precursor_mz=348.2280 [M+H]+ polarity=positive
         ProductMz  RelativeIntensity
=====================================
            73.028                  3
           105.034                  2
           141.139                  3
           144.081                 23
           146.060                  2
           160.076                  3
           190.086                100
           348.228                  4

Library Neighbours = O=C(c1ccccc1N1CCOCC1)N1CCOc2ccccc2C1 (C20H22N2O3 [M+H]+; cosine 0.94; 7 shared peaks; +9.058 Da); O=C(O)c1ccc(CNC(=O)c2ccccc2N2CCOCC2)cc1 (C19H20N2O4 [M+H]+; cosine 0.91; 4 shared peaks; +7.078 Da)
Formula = C19H29N3O3
Precursor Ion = C19H30N3O3+
Diagnostic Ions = 105.034 = benzoyl
Groups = amide; alcohol; tertiary amine; aniline nitrogen; benzene ring; piperazine; morpholine
Smiles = CC(C)(O)CN1CCN(C(=O)c2ccccc2N2CCOCC2)CC1
Instrument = Orbitrap ID-X
Collision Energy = NCE 30%
